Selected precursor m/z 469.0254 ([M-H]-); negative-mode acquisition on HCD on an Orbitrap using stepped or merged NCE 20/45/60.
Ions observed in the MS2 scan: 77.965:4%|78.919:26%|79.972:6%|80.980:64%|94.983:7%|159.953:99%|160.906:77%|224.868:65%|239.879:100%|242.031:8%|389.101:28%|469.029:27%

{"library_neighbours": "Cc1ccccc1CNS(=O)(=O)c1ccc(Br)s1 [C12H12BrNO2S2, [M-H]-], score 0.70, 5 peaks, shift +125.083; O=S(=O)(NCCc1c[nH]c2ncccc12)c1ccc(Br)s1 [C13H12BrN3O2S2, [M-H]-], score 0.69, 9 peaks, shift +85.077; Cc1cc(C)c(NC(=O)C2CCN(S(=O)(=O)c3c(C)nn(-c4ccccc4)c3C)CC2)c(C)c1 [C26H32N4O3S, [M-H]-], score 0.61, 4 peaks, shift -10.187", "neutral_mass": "470.0333", "formula": "C19H23BrN2O3S2", "precursor_ion": "C19H22BrN2O3S2-", "fragments": "239.879 C4H3BrNO2S2-, 160.906 C4H2BrS-, 159.953 C4H2NO2S2-", "smiles": "Cc1ccccc1CNC(=O)C1(C)CCN(S(=O)(=O)c2ccc(Br)s2)CC1", "name": "1-[(5-BROMOTHIOPHEN-2-YL)SULFONYL]-4-METHYL-N-[(2-METHYLPHENYL)METHYL]PIPERIDINE-4-CARBOXAMIDE"}
